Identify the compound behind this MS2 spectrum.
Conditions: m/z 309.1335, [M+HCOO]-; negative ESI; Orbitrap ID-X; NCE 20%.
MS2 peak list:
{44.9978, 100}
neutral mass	264.1362
precursor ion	C16H21O6-
fragments	44.9978 CHO2-
formula	C15H20O4
rdbe	6
class	Prenol lipids / Terpene lactones
np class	Terpenoids / Sesquiterpenoids / Eudesmane sesquiterpenoids
groups	lactone, alcohol
smiles	C=C1C(=O)OC2C1C(O)CC1(C)C(O)CC=C(C)C21
